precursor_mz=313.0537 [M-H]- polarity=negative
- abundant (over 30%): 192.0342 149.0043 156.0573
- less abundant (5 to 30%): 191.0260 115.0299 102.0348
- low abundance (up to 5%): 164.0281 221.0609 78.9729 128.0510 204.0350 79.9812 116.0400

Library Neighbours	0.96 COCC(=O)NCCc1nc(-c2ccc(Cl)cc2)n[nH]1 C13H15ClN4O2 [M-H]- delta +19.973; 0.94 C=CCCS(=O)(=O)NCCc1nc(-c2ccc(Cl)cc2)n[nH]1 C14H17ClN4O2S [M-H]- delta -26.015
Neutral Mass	314.0604
Formula	C12H15ClN4O2S
Fragments	221.0609 C10H10ClN4-; 192.0342 C9H7ClN3-; 156.0573 C9H6N3-
Groups	sulfonamide, benzene ring, aryl chloride
Smiles	O=S(=O)(CC)NCCc1nc(-c2ccc(Cl)cc2)n[nH]1
Name	N-{2-[3-(4-chlorophenyl)-1H-1,2,4-triazol-5-yl]ethyl}ethane-1-sulfonamide
Instrument	Bruker timsTOF Pro 2
Collision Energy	60 eV
Ccs	169.8
